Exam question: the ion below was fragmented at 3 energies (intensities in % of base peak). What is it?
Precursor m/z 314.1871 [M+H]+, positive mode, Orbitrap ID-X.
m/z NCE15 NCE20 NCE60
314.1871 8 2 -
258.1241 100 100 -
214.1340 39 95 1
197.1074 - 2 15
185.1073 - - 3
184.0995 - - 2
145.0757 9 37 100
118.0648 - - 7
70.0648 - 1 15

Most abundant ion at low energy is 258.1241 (C14H16N3O2+); at high energy it is 145.0757 (C9H9N2+).
1. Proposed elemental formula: C18H23N3O2
2. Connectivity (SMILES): CC(C)(C)OC(=O)N1CCCC1c1ncc(-c2ccccc2)[nH]1
